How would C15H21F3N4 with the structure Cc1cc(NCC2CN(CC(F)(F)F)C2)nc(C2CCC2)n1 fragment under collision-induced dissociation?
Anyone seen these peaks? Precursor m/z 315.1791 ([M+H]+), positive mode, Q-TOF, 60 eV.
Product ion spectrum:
(92.031, 10) [C3H4F2N+]
(112.038, 15) [C3H5F3N+]
(119.061, 23) [C7H7N2+]
(136.088, 13) [C7H10N3+]
(148.088, 100) [C8H10N3+]
(149.108, 6) [C9H13N2+]
(176.119, 74) [C10H14N3+]
Ion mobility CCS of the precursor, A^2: 174.8
